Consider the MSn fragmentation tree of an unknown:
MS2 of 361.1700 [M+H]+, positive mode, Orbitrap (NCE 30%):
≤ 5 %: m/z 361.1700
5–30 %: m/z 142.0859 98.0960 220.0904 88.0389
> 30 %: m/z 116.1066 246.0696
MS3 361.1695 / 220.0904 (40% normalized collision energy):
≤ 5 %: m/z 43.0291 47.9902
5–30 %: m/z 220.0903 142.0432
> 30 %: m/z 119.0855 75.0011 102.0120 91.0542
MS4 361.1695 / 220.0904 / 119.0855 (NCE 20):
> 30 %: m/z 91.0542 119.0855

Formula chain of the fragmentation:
C18H25N4O2S+, minus C7H11NO2 gives C11H14N3S+, minus C2H3N3S gives C9H11+
formula	C18H24N4O2S
smiles	CC(C)(c1ccccc1)c1nnc(NC(=O)N2CCCC(CO)C2)s1
